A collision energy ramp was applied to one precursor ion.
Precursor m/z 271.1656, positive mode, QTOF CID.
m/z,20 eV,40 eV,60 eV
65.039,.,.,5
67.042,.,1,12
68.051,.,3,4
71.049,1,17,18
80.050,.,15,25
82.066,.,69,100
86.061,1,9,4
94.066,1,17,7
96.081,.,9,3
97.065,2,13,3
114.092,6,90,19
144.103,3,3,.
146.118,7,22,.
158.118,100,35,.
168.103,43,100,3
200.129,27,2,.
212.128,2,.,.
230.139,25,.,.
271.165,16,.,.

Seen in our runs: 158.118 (C8H16NO2+) tops the low-energy scan, 82.066 (C5H8N+) tops the high-energy scan.
Adduct: [M+H]+
Fragments: 200.129 C10H18NO3+; 168.103 C9H14NO2+; 158.118 C8H16NO2+; 146.118 C7H16NO2+; 114.092 C6H12NO+; 97.065 C6H9O+; 94.066 C6H8N+; 82.066 C5H8N+
Formula: C13H22N2O4
Smiles: COCC1CC(OC)CN1C(=O)C1CN(C(C)=O)C1
